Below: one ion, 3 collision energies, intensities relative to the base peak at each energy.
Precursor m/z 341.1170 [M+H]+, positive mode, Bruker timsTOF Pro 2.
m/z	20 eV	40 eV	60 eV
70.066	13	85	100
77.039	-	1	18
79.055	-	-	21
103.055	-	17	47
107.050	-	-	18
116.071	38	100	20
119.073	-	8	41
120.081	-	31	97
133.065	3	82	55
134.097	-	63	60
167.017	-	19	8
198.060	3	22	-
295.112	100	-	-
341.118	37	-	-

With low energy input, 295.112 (C14H19N2O3S+) is the prominent product ion; with high energy input, 70.066 (C4H8N+) is.
formula: C15H20N2O5S
smiles: CNS(=O)(=O)c1ccc(CCC(=O)N2CCCC2C(=O)O)cc1
